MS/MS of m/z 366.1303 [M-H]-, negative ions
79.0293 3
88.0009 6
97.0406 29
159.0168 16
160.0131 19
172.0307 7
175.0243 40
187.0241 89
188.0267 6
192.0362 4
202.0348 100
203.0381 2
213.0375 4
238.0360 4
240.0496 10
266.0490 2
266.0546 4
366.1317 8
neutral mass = 367.1368
candidate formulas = C15H16F3N7O (+2.0 ppm), C14H21ClF3N5O (-3.0 ppm), C20H21N3O2S (+5.8 ppm), C10H25ClF2N5O3P (+6.6 ppm); 86 CHNOPSFCl formulas within 10 ppm
formula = C15H16F3N7O
smiles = CCn1ccnc1C1OCCC1Nc1ccc2nnc(C(F)(F)F)n2n1
instrument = Bruker timsTOF Pro 2
collision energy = 40 eV
ccs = 177.8
